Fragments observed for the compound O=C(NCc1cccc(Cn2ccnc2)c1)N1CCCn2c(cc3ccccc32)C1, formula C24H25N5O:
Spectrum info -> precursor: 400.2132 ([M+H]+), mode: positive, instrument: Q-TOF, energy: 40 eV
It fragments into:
144.081  0.59 = C10H10N+
146.060  0.43 = C9H8NO+
214.099  0.33 = C12H12N3O+
219.104  0.21
232.112  0.37
246.128  0.28
275.118  0.29 = C18H15N2O+
289.134  1.00 = C19H17N2O+
Collision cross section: 187.5
